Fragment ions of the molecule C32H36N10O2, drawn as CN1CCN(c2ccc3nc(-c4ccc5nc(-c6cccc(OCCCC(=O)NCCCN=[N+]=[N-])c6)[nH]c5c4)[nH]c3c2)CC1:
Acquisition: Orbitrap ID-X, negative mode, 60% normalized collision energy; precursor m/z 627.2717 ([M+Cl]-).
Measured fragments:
(339.111, 18); (352.119, 25); (364.119, 32); (366.134, 5); (394.189, 30); (422.185, 16); (423.192, 100)
